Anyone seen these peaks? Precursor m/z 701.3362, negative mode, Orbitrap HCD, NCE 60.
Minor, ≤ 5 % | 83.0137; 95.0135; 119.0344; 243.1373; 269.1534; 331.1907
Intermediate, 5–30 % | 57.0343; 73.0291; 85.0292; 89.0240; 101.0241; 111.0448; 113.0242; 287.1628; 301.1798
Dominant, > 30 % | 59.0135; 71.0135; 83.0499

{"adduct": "[M+HCOO]-", "neutral_mass": "656.3408", "precursor_ion": "C34H53O15-", "fragments": "83.0499 C5H7O-; 71.0135 C3H3O2-; 59.0135 C2H3O2-", "diagnostic_ions": "113.0242 = hexuronic-acid or hexose ring fragment, 59.0135 = acetate or sugar cross-ring ion", "formula": "C33H52O13", "rdbe": "8", "class": "Lipids and lipid-like molecules > Steroids and steroid derivatives > Steroidal glycosides", "groups": "ketone, alcohol, glycoside, steroid-type tetracycle", "smiles": "OC1C(CO)OC(OCC2(CO)CC2C(=O)C(C)(O)C2C(O)CC3C4CC=C5CC(O)CC(O)C5(C)C4C(O)CC32C)C(O)C1O"}
